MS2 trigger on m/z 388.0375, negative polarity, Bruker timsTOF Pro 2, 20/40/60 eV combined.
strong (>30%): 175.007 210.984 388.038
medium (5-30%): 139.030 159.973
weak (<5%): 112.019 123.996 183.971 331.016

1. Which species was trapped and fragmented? [M-H]-
2. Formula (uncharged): C17H13Cl2N5O2
3. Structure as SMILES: CNC(=O)c1cccc(NC(=O)c2ccn(-c3ccc(Cl)cc3Cl)n2)n1
